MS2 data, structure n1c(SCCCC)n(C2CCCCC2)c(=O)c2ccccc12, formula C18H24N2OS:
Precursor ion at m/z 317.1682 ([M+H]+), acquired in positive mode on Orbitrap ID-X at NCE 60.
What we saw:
[41.0387, 32],[57.0699, 117],[120.0443, 22],[162.0010, 999],[179.0276, 751]
